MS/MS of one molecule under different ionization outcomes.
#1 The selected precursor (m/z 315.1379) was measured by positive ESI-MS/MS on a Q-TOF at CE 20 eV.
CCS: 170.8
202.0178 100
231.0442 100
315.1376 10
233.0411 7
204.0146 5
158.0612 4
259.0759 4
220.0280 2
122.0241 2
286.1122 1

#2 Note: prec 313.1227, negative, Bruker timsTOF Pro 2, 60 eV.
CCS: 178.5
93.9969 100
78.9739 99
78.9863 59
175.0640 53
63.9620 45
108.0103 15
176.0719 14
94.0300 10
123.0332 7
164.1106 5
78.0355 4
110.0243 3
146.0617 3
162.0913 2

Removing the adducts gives 314.1306 from 315.1379 as [M+H]+, 314.1300 from 313.1227 as [M-H]-.
1. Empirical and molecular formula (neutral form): C14H22N2O4S
2. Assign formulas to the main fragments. from the [M-H]- precursor, 175.0640 C10H9NO2-, 93.9969 CH4NO2S-, 78.9863 CH3O2S-, 78.9739 HNO2S-, 63.9620 O2S-
3. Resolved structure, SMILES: CC1(C)CN(C(=O)c2ccc(CNS(C)(=O)=O)o2)C1(C)C
